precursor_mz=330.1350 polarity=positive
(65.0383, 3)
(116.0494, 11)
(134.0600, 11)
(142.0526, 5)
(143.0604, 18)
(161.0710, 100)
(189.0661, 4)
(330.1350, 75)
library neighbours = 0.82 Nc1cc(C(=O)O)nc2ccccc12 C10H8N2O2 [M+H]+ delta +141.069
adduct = [M+H]+
formula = C19H15N5O
fragments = 143.0604 C9H7N2+, 142.0526 C9H6N2+, 116.0494 C8H6N+
smiles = O=C(c1cc(-n2cccc2)ccn1)N1CCn2c1nc1ccccc12
instrument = Orbitrap ID-X
collision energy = stepped or merged NCE 20/45/60
